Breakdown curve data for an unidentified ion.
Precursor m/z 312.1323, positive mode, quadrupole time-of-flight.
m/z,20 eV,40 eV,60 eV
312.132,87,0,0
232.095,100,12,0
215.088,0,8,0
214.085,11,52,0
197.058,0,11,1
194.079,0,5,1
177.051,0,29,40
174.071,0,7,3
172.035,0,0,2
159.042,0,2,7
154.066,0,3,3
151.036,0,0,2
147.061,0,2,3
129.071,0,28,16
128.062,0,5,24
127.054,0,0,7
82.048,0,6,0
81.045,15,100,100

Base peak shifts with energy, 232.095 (C11H13F3NO+) first, then 81.045 (C4H5N2+) at the top of the ramp.
The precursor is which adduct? [M+H]+. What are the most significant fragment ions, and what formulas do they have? 232.095 C11H13F3NO+; 214.085 C11H11F3N+; 197.058 C11H8F3+; 177.051 C11H7F2+; 81.045 C4H5N2+. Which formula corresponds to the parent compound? C15H16F3N3O. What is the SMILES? OC1CC(c2cccc(C(F)(F)F)c2)N(Cc2c[nH]cn2)C1.
